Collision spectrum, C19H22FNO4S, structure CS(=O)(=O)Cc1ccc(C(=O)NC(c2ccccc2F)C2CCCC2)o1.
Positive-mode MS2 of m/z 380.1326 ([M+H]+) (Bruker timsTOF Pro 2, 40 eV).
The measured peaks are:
   Ion m/z        int        Ion
--------------------------------
    81.070          5      C6H9+
   109.045        100     C7H6F+
   123.061          3     C8H8F+
   124.040         20   C6H6NO2+
   135.061         15     C9H8F+
   177.108          4   C12H14F+
CCS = 189.0
